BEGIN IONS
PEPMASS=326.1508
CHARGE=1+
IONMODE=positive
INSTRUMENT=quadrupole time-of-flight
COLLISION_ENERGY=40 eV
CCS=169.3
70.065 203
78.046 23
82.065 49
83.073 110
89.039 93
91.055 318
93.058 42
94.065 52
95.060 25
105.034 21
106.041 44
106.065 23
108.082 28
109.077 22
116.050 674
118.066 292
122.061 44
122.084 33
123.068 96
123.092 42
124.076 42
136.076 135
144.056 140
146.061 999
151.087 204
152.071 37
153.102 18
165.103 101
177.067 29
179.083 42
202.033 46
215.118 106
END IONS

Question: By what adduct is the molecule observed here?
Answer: [M+H]+
Question: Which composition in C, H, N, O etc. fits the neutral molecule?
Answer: C18H19N3O3
Question: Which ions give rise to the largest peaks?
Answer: 151.087 C8H11N2O+; 146.061 C9H8NO+; 118.066 C8H8N+; 116.050 C8H6N+; 91.055 C7H7+
Question: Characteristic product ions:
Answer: 91.055 = benzyl/tropylium, 70.065 = pyrrolinium (proline/pyrrolidine immonium)
Question: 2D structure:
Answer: Cc1cc(C2CCCN2C(=O)COc2ccc(CC#N)cc2)no1
